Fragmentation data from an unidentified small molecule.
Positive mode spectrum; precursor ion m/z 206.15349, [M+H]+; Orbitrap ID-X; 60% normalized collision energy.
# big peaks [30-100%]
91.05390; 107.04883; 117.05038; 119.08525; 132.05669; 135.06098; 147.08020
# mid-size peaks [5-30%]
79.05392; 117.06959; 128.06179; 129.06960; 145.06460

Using [M+H]+, the arithmetic 206.15349 - 1.0073 gives 205.1462 Da for M.
No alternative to C13H19NO lies within 5 ppm; its error is -2.2 ppm and RDBE is 5.
Main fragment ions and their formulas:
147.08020 C10H11O+, loss of C3H9N
132.05669 C9H8O+, loss of C4H12N
129.06960 C10H9+, loss of C3H11NO
128.06179 C10H8+, loss of C3H12NO
119.08525 C9H11+, loss of C4H9NO
117.06959 C9H9+, loss of C4H11NO
107.04883 C7H7O+, loss of C6H13N
91.05390 C7H7+, loss of C6H13NO; benzyl/tropylium
79.05392 C6H7+, loss of C7H13NO
Pretty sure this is CCCNC1CCc2c(O)cccc2C1 - formula checks out as C13H19NO.
Because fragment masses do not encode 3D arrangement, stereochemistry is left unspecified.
